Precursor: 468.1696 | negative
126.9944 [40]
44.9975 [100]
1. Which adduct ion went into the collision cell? [M+HCOO]-
2. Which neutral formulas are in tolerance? C24H26ClN3O2 (+0.1 ppm), C20H24F3N5S (+2.2 ppm), C13H27FN9O2PS (-3.8 ppm), C13H28ClF2N5O6 (+4.2 ppm); 74 CHNOPSFCl formulas within 5 ppm
3. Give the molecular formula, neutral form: C24H26ClN3O2
4. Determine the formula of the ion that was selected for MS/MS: C25H27ClN3O4-
5. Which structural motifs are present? amide, tertiary amine, benzene ring, aryl chloride
6. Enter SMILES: Cn1cccc1C(CNC(=O)COc1ccc(Cl)cc1)N1CCc2ccccc2C1
7. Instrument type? Orbitrap ID-X
8. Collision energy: NCE 60%
